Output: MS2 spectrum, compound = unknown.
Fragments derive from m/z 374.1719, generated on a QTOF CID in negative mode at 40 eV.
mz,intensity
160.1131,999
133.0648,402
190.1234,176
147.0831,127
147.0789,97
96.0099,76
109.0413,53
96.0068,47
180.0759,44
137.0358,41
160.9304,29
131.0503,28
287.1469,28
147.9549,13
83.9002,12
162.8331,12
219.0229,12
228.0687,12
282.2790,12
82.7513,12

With [M+HCOO]- as the ion type, we get M = 374.1719 - 44.9982 = 329.1737.
Accurate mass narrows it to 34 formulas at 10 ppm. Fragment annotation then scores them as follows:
C16H25F2N3S -0.1 ppm, 95%
C18H23N3O3 -0.7 ppm, 95%
C14H19N9O +7.4 ppm, 95%
C16H20FN7 -8.3 ppm, 95%
C14H27N5S2 +8.8 ppm, 96%
The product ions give C18H23N3O3 and C14H27N5S2 the same support; formula: C18H23N3O3 (-0.7 ppm, RDBE 9).
Annotated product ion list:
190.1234 C12H16NO-, loss of C7H8N2O4
180.0759 C8H10N3O2-, loss of C11H14O3
160.1131 C11H14N-, loss of C8H10N2O5
147.0831 C10H11O-, loss of C9H13N3O4
137.0358 C6H5N2O2-, loss of C13H19NO3
133.0648 C9H9O-, loss of C10H15N3O4
109.0413 C5H5N2O-, loss of C14H19NO4
96.0099 C4H2NO2-, loss of C15H22N2O3
Fragment-to-structure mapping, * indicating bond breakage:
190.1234 *N1CCOC(c2ccc(CC)cc2)C1
137.0358 *C(=O)NCc1cc(C)no1
133.0648 *OC(*)c1ccc(CC)cc1
109.0413 *NCc1cc(C)no1
ID: CCc1ccc(C2CN(C(=O)NCc3cc(C)no3)CCO2)cc1  FORMULA: C18H23N3O3
